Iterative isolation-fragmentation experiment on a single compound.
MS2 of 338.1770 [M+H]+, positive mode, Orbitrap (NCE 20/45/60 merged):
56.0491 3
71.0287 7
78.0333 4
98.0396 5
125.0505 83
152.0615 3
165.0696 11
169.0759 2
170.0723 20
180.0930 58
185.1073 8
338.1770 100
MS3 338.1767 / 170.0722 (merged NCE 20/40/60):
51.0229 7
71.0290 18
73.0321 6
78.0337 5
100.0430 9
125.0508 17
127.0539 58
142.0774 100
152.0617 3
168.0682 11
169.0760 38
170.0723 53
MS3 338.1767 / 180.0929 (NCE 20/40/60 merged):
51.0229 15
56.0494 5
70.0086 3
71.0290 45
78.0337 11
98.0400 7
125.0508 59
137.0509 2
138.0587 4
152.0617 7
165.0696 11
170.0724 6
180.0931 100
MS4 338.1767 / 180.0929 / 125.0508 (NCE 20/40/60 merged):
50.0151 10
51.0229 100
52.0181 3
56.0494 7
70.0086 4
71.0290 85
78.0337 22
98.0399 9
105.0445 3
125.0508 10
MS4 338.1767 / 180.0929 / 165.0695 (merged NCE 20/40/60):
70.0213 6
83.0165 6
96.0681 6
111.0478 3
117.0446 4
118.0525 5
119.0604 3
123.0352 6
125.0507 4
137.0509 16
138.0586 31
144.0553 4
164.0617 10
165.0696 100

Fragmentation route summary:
C19H21FN5+, minus C9H13FN2 gives C10H8N3+
C19H21FN5+, minus C10H10N2 gives C9H11FN3+, minus C3H5N gives C6H6FN2+
C19H21FN5+, minus C10H10N2 gives C9H11FN3+, minus CH3 gives C8H8FN3+
FORMULA	C19H20FN5
SMILES	CCc1ncnc(N2CC(n3c(C4CC4)nc4ccccc43)C2)c1F
